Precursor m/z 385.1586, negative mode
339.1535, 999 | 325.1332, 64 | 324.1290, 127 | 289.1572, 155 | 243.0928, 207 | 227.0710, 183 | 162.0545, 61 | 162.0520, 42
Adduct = [M+HCOO]-
Formula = C17H22F2N2O3
Smiles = CC(NC(=O)CN1CCCCCC1=O)c1cccc(OC(F)F)c1
Instrument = Bruker timsTOF Pro 2
Collision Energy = 40 eV
Ccs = 184.7
